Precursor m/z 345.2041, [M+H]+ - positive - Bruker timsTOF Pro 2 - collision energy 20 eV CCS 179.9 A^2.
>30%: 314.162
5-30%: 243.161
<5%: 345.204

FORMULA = C17H24N6O2
GROUPS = amide, imide, tertiary amine, urea, benzene ring, imidazole
SMILES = CNC(=O)NC(=O)C(C)N1CCCN(c2nc3ccccc3[nH]2)CC1
